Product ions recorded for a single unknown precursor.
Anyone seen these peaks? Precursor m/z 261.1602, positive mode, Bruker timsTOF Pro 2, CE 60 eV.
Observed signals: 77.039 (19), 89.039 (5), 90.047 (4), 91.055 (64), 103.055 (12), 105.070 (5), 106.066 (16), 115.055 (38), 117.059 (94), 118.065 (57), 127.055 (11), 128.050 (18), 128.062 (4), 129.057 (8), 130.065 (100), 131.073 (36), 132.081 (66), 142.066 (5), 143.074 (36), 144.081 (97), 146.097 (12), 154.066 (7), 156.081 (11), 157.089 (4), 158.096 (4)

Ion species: [M+H]+. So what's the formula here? C15H20N2O2. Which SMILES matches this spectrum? CC(O)C(=O)N1CCCN2c3ccccc3CC2C1.
